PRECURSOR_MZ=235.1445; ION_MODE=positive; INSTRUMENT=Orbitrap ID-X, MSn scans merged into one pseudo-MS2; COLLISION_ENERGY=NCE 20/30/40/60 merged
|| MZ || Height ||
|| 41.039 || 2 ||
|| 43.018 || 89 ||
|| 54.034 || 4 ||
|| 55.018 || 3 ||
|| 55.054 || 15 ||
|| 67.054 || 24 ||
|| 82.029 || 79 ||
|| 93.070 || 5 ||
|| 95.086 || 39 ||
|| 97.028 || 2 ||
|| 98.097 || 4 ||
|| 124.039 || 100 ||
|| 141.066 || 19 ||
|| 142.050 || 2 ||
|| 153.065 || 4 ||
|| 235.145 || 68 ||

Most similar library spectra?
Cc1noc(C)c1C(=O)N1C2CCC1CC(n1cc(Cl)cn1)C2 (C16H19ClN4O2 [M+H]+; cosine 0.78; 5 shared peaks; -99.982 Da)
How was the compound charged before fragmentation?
[M+H-H2O]+
Which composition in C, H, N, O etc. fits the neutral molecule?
C13H20N2O3
Formula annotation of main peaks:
141.066 C6H9N2O2+, 124.039 C6H6NO2+, 95.086 C7H11+, 93.070 C7H9+, 82.029 C4H4NO+, 67.054 C5H7+, 55.054 C4H7+, 43.018 C2H3O+
Candidate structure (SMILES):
Cc1noc(C)c1C(=O)NCC1(CO)CCCC1
